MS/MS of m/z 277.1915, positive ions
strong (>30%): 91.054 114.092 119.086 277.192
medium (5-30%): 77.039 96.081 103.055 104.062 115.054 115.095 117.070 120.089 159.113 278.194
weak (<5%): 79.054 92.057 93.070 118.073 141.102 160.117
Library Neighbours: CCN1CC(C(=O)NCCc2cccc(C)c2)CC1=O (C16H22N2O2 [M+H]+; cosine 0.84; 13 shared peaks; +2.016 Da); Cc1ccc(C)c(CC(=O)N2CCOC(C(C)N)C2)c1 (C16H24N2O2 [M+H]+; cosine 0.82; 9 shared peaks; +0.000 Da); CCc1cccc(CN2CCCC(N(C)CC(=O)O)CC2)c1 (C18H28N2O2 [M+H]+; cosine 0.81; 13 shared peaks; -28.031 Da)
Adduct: [M+H]+
Formula: C16H24N2O2
Fragments: 119.086 C9H11+; 114.092 C6H12NO+; 91.054 C7H7+
Diagnostic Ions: 91.054 = benzyl/tropylium, 77.039 = phenyl
Smiles: Cc1ccccc1C(C)NC(=O)CN1CCC(O)CC1
Instrument: Bruker timsTOF Pro 2
Collision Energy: 20/40/60 eV combined
Ccs: 172.7
